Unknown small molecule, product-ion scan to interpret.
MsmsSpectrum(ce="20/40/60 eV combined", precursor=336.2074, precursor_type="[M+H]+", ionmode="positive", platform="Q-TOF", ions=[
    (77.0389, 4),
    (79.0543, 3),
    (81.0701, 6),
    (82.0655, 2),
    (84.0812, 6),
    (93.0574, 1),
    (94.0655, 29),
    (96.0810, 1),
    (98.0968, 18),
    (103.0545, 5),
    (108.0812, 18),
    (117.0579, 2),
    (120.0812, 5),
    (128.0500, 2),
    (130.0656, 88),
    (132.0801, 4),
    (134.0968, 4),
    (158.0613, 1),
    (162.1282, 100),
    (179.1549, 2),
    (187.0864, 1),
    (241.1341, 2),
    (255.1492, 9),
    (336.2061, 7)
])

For [M+H]+ the neutral molecule weighs 336.2074 - 1.0073 = 335.2001.
Accurate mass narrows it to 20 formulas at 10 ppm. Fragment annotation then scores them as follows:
C21H25N3O +1.1 ppm, 98%
C18H26FN3O2 -2.3 ppm, 95%
C14H22FN9 +5.7 ppm, 98%
The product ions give C21H25N3O and C14H22FN9 the same support; formula: C21H25N3O (+1.1 ppm, RDBE 11).
Fragment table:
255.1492 C16H19N2O+, loss of C5H7N
162.1282 C11H16N+, loss of C10H10N2O
130.0656 C9H8N+, loss of C12H18N2O; indolylmethyl (quinolinium)
108.0812 C7H10N+, loss of C14H16N2O
98.0968 C6H12N+, loss of C15H14N2O
94.0655 C6H8N+, loss of C15H18N2O
84.0812 C5H10N+, loss of C16H16N2O
The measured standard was 2-(1H-indol-3-yl)-1-[2-(1-methyl-1H-pyrrol-2-yl)azepan-1-yl]ethan-1-one (C21H25N3O), SMILES Cn1cccc1C1CCCCCN1C(=O)Cc1c[nH]c2ccccc12.
